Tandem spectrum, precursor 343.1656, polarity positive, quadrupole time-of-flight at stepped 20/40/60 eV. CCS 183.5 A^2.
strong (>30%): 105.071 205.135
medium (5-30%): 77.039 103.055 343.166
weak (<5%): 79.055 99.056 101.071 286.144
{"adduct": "[M+H]+", "formula": "C19H22N2O4", "name": "3-[2-(1,3-dioxaindan-5-yloxy)ethyl]-1-methyl-1-[(2-methylphenyl)methyl]urea", "smiles": "Cc1ccccc1CN(C)C(=O)NCCOc1ccc2c(c1)OCO2"}
